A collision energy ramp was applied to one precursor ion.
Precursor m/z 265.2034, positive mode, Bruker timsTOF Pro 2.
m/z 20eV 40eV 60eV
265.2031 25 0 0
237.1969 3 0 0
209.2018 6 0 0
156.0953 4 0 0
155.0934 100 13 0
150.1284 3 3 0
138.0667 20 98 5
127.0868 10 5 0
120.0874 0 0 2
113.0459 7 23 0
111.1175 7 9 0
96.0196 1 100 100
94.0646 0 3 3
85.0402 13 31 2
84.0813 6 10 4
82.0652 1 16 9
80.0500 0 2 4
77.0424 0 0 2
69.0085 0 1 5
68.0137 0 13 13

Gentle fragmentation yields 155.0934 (C6H11N4O+) as the main ion, while stronger fragmentation makes 96.0196 (C3H2N3O+) the main ion.
ADDUCT	[M+H]+
FRAGMENTS	155.0934 C6H11N4O+, 138.0667 C6H8N3O+, 113.0459 C3H5N4O+, 96.0196 C3H2N3O+, 82.0652 C5H8N+, 68.0137 C3H2NO+
FORMULA	C14H24N4O
SMILES	n1nn(C(C)C)cc1C(=O)NC1CCCC(C)(C)C1
